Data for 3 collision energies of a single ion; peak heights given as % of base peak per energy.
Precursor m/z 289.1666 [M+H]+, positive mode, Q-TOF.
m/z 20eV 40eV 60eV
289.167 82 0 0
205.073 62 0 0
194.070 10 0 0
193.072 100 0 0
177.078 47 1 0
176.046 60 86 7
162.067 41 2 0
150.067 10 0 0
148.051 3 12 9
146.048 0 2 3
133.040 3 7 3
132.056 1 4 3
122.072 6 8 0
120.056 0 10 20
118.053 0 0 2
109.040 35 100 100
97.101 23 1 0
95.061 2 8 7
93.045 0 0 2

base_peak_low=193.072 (C8H9N4O2+); base_peak_high=109.040 (C5H5N2O+)
1. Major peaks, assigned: 205.073 C9H9N4O2+; 193.072 C8H9N4O2+; 177.078 C8H9N4O+; 176.046 C8H6N3O2+; 150.067 C7H8N3O+; 148.051 C7H6N3O+; 120.056 C6H6N3+; 109.040 C5H5N2O+
2. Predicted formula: C15H20N4O2
3. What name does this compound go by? rac-5-(1-methyl-1H-pyrazol-3-yl)-N-{[(1R,2S)-2-(propan-2-yl)cyclopropyl]methyl}-1,2-oxazole-3-carboxamide
4. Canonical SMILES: CC(C)C1CC1CNC(=O)c1cc(-c2ccn(C)n2)on1
